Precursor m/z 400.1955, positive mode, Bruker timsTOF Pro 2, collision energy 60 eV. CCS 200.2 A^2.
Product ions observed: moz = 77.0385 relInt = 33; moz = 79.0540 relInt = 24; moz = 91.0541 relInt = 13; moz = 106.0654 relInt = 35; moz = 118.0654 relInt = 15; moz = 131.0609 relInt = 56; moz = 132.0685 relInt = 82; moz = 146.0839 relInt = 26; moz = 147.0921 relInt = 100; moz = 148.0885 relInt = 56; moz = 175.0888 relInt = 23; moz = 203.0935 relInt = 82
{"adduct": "[M+H]+", "formula": "C21H23F2N5O", "smiles": "Cc1nn(C)c(C)c1-c1cc(C(=O)N2CCCC2Cc2cc(F)ccc2F)[nH]n1"}
